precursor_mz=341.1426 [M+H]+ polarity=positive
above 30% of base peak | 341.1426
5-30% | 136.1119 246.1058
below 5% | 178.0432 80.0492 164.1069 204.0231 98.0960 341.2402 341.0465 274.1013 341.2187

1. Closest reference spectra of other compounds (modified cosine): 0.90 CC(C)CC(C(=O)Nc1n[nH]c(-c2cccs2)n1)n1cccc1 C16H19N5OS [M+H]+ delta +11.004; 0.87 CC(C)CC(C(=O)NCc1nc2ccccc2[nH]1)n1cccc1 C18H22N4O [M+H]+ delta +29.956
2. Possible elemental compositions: C7H20ClF3N8O2 (+1.0 ppm), C18H20N4OS (-1.3 ppm), C18H26ClO2P (-1.7 ppm), C19H26Cl2O (-2.2 ppm); 29 CHNOPSFCl formulas within 5 ppm
3. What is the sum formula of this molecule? C18H20N4OS
4. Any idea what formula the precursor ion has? C18H21N4OS+
5. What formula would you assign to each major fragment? 246.1058 C13H16N3S+; 178.0432 C8H8N3S+; 136.1119 C9H14N+
6. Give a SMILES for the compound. CC(C)CC(C(=O)Nc1nc(-c2cccnc2)cs1)n1cccc1
7. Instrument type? Orbitrap ID-X
8. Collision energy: 20% (normalized)
